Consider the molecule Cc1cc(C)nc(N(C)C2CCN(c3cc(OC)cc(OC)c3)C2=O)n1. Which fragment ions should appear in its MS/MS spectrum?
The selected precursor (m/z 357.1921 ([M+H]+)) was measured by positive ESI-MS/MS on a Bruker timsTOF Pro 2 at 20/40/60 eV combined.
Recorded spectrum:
# above 30% of base peak
357.1928, 166.0868, 164.1188, 192.1024
# 5-30%
176.1187, 138.0680, 123.0922, 151.0632, 122.0366, 138.1031, 161.0907
# below 5%
204.1135, 109.0696, 176.0711, 123.0682, 136.0863, 150.0559, 160.0821, 148.0855, 177.0778
